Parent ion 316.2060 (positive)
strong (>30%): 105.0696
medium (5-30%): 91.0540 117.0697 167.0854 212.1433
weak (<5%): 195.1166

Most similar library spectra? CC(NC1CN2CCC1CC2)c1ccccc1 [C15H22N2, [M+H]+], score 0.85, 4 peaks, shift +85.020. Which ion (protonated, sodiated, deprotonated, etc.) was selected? [M+H]+. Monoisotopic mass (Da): 315.1987. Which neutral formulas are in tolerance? C23H25N (+0.1 ppm), C15H29N3O2S (+2.1 ppm), C20H26FNO (-3.6 ppm); 7 CHNOPSFCl formulas within 5 ppm. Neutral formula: C23H25N. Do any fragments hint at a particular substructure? 91.0540 = benzyl/tropylium. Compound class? Benzene and substituted derivatives / Diphenylmethanes. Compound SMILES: CC(NCCC(c1ccccc1)c1ccccc1)c1ccccc1. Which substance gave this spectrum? fendiline. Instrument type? Orbitrap ID-X. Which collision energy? 30% (normalized).
